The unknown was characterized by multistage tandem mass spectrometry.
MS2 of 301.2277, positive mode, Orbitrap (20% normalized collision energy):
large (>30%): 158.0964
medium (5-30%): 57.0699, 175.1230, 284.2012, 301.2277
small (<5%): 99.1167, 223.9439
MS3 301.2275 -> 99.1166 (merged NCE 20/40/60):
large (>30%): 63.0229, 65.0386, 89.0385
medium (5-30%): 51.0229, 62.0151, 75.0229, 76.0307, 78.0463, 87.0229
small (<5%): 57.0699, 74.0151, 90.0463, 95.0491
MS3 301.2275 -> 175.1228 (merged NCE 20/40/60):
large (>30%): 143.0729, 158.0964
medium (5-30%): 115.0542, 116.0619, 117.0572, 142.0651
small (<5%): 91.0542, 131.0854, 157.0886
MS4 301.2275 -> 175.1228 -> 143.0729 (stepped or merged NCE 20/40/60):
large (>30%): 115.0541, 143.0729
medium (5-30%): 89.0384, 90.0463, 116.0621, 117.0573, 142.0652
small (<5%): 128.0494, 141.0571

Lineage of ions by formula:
C19H29N2O+ -(C12H14N2O)-> C7H15+
C19H29N2O+ -(C8H14O)-> C11H15N2+ -(CH6N)-> C10H9N+
Adduct: [M+H]+
Formula: C19H28N2O
Smiles: CCCC(CCC)C(=O)NCCc1c[nH]c2ccc(C)cc12
